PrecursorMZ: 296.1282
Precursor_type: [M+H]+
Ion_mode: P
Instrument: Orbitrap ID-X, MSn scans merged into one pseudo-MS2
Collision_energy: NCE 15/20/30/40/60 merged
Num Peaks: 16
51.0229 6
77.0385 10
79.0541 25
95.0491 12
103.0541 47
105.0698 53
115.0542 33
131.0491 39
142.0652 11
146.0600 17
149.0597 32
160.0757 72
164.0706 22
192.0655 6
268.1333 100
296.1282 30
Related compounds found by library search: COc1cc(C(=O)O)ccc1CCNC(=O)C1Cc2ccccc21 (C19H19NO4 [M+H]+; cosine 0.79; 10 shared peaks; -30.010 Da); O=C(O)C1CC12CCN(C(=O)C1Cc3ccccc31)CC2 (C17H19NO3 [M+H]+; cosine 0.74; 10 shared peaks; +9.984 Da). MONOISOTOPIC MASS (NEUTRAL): 295.1208. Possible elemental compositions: C18H17NO3 (+0.3 ppm), C11H23ClN3O2P (-2.4 ppm), C12H23Cl2N3O (-3.0 ppm), C13H26ClNS2 (+4.8 ppm); 17 CHNOPSFCl formulas within 5 ppm. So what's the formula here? C18H17NO3. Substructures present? carboxylic acid, amide, benzene ring. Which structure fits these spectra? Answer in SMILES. C1c2ccccc2C1C(=O)NCCc1ccc(C(=O)O)cc1.
